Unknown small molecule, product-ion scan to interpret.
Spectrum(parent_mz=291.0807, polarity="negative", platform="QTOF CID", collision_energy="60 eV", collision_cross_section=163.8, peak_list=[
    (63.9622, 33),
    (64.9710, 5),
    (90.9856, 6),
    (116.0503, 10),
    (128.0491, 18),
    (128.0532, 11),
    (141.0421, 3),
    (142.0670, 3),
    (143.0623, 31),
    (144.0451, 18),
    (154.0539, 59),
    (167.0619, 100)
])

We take [M-H]-, so the intact neutral weighs 291.0807 + 1.0073 = 292.0880 Da.
My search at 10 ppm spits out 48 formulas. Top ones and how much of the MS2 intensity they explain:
C14H16N2O3S -0.6 ppm, 100%
C8H17N6O2PS +2.9 ppm, 100%
C14H13FN2O4 +7.0 ppm, 87%
Fragment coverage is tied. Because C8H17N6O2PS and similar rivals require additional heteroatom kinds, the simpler C14H16N2O3S is chosen (-0.6 ppm; RDBE 8).
Identify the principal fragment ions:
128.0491 C9H6N-, loss of C5H9NO3S
90.9856 C2H3O2S-, loss of C12H12N2O
64.9710 HO2S-, loss of C14H14N2O
63.9622 O2S-, loss of C14H15N2O
The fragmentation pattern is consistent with O=S(=O)(NC1CCOCC1)c1cccc2ncccc12, formula C14H16N2O3S.
